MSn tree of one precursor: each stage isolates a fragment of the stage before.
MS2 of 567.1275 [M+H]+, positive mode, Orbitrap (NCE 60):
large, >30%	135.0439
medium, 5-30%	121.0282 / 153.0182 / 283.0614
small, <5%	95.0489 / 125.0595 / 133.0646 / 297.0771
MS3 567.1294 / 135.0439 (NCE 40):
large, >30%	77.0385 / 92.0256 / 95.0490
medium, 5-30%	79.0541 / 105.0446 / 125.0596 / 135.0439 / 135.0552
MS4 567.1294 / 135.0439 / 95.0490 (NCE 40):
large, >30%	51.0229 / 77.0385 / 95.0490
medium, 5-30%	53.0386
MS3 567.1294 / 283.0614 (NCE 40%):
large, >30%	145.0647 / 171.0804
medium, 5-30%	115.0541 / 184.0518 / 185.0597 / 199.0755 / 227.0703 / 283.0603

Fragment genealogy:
C32H23O10+, minus C24H16O8 gives C8H7O2+, minus C2O gives C6H7O+
C32H23O10+, minus C16H12O5 gives C16H11O5+
Predicted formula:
C32H22O10
Chemical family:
Phenylpropanoids and polyketides > Flavonoids > Biflavonoids and polyflavonoids
Classify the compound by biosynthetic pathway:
Shikimates and Phenylpropanoids > Flavonoids
Structure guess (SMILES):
COc1ccc(-c2cc(=O)c3c(O)cc(O)c(-c4cc(-c5cc(=O)c6c(O)cc(O)cc6o5)ccc4OC)c3o2)cc1
Give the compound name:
Isoginkgetin
